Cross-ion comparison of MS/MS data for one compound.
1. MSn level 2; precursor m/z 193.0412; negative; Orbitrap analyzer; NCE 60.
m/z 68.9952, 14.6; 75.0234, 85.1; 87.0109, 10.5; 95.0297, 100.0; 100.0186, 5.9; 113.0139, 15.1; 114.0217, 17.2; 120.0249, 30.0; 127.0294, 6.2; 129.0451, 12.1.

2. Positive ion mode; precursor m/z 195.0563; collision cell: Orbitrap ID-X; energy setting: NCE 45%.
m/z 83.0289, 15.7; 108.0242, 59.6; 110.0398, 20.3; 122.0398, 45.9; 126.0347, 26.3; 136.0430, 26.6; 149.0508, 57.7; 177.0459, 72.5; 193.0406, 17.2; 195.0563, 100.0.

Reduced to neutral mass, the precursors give 194.0485 from 193.0412 as [M-H]-; 194.0490 from 195.0563 as [M+H]+.
Formula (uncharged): C9H7FN2O2
Formula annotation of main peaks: from the [M-H]- precursor, 129.0451 C8H5N2-, 127.0294 C8H3N2-, 120.0249 C7H3FN-, 114.0217 C7H2N2-, 113.0139 C7HN2-
What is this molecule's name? 6-fluoro-1-methyl-1H-indazole-7-carboxylic acid
Which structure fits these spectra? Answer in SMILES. Cn1ncc2ccc(F)c(C(=O)O)c21
